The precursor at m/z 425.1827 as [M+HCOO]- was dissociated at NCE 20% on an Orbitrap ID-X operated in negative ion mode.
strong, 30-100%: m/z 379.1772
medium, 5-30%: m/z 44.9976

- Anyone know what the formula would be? C21H24N4O3
- Output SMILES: c1c(OC)ccc2[nH]cc(CC(=O)N3CCN(C(=O)c4cccn4C)CC3)c12
